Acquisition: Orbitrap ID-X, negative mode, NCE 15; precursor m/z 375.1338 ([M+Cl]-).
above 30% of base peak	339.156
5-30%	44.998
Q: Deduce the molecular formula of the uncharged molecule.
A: C19H23F3O2
Q: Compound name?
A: (E/Z)-E64FC26
Q: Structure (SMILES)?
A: CCCCCCCCC=C1C=C(C(F)(F)F)c2cc(O)c(O)cc21
